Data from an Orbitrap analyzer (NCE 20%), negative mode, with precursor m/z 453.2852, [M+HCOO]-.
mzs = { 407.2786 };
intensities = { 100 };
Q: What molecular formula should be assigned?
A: C24H40O5
Q: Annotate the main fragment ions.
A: 407.2786 C24H39O5-
Q: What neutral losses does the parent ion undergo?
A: CH2O2 (formic acid from the adduct) to 407.2786
Q: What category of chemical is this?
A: Steroids and steroid derivatives / Bile acids, alcohols and derivatives
Q: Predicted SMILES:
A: CC(CCC(=O)O)C1CCC2C3C(O)CC4CC(O)CCC4(C)C3CC(O)C12C
Q: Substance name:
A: cholic acid
